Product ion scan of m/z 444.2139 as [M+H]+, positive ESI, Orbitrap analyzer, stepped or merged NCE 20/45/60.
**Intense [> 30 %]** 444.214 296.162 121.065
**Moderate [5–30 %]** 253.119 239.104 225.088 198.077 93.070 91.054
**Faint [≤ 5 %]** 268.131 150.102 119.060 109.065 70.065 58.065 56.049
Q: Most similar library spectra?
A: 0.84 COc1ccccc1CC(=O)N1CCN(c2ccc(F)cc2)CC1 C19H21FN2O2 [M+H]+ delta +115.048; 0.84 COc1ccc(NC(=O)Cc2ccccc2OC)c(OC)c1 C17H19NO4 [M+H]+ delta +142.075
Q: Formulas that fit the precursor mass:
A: C24H25N7O2 (-0.8 ppm), C18H36Cl2FN5S (+3.1 ppm), C17H30FN9S2 (+3.7 ppm), C17H30N7O5P (+4.6 ppm); 65 CHNOPSFCl formulas within 5 ppm
Q: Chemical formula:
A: C24H25N7O2
Q: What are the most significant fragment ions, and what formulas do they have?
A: 296.162 C15H18N7+; 253.119 C13H13N6+; 239.104 C12H11N6+; 225.088 C11H9N6+; 198.077 C10H8N5+; 121.065 C8H9O+; 93.070 C7H9+; 91.054 C7H7+
Q: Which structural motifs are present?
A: amide; methoxy; benzene ring; pyridine
Q: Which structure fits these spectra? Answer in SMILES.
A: COc1ccccc1CC(=O)N1CCCN(c2ccc3nnc(-c4cccnc4)n3n2)CC1
